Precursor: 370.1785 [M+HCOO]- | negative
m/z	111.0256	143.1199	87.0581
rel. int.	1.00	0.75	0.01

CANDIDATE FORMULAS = C16H24FN3O3 (+0.4 ppm), C9H24FN9OS (-1.7 ppm), C13H25F2N3O4 (-3.1 ppm), C11H28ClN7S (-3.8 ppm), C13H28FN3O3S (-10.0 ppm); 26 CHNOPSFCl formulas within 10 ppm
FORMULA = C16H24FN3O3
PRECURSOR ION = C17H25FN3O5-
FRAGMENTS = 143.1199 C7H15N2O-, 111.0256 C6H4FO-
SMILES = CN(CC(=O)NC(C)(C)C)C(=O)NCCOc1ccc(F)cc1
INSTRUMENT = Bruker timsTOF Pro 2
COLLISION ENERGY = 40 eV
CCS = 189.3
